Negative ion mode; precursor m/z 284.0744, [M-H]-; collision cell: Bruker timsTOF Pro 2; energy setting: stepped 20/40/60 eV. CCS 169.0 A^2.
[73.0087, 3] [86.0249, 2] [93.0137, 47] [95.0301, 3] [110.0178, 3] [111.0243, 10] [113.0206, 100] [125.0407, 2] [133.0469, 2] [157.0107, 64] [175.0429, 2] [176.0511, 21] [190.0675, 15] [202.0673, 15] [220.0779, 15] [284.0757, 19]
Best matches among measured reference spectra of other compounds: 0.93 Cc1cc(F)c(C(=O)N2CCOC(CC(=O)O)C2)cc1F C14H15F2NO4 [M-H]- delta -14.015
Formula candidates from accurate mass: C13H13F2NO4 (+1.4 ppm), C10H14F3NO5 (-2.6 ppm), C7H14F2N5O3P (+5.1 ppm), C14H14F3NS (+6.2 ppm), C12H11N7S (+7.1 ppm); 31 CHNOPSFCl formulas within 10 ppm
Composition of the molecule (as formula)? C13H13F2NO4
Which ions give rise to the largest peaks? 220.0779 C12H11FNO2-; 113.0206 C6H3F2-; 93.0137 C6H2F-
Deduced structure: O=C(O)CC1CN(C(=O)c2cc(F)ccc2F)CCO1
